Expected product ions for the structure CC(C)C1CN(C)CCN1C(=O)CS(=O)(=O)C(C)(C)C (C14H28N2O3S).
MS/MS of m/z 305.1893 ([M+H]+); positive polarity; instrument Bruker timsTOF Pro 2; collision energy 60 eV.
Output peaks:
82.0661	11
86.0610	18
87.0927	40
98.0845	25
100.1127	100
126.1286	13
141.1390	11
143.1549	78
Ion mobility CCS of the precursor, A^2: 169.0
